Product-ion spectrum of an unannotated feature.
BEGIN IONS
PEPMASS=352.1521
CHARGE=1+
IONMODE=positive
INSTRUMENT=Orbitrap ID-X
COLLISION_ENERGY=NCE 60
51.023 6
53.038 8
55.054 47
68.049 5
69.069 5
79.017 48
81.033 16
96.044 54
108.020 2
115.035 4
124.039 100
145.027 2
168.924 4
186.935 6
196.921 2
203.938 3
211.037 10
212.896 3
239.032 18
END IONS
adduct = [M+H]+
formula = C16H21F4NO3
groups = amide; furan
smiles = O=C(NC1CCCCCC1)c1ccc(COCC(F)(F)C(F)F)o1
name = N-cycloheptyl-5-[(2,2,3,3-tetrafluoropropoxy)methyl]-2-furamide
